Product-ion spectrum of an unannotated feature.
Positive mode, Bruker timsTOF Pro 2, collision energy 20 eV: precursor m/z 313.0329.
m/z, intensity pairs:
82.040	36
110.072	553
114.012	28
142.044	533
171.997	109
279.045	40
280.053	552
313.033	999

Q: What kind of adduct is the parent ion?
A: [M+H]+
Q: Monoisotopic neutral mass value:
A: 312.0248
Q: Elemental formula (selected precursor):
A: C12H11ClFN4OS+
Q: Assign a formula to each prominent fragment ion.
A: 142.044 C5H8N3S+; 110.072 C5H8N3+; 82.040 C3H4N3+
Q: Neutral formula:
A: C12H10ClFN4OS
Q: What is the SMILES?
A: CCn1ncnc1CSc1nc2cc(F)cc(Cl)c2o1
